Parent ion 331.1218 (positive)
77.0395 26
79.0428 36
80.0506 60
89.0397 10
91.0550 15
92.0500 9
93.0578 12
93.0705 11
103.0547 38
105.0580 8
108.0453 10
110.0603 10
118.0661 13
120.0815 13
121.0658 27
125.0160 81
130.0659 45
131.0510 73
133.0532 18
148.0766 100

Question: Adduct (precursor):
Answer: [M+H]+
Question: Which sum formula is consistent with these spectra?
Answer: C18H19ClN2O2
Question: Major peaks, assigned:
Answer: 148.0766 C9H10NO+, 131.0510 C9H7O+, 130.0659 C9H8N+, 125.0160 C7H6Cl+, 121.0658 C8H9O+, 103.0547 C8H7+, 80.0506 C5H6N+, 79.0428 C5H5N+
Question: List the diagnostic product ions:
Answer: 125.0160 = chlorobenzyl; 91.0550 = benzyl/tropylium; 77.0395 = phenyl
Question: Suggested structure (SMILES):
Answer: CN(C(=O)Cc1ccccc1Cl)C1CCOC1c1cccnc1
Question: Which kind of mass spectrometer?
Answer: Bruker timsTOF Pro 2
Question: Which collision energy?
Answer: 60 eV
Question: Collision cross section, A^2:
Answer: 170.2
